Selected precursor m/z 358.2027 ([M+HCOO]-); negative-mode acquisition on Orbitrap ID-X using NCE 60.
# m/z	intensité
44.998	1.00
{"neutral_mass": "313.2042", "candidate_formulas": "C20H27NO2 (+1.0 ppm), C13H27N7S (-1.2 ppm), C15H30F3NS (-1.9 ppm), C10H25F2N7O2 (+2.3 ppm), C10H28FN7OS (-4.8 ppm); 9 CHNOPSFCl formulas within 5 ppm", "formula": "C20H27NO2", "smiles": "COc1ccc(C2CC(=O)C=C(NC3CCCCCC3)C2)cc1", "name": "3-(cycloheptylamino)-5-(4-methoxyphenyl)cyclohex-2-en-1-one"}
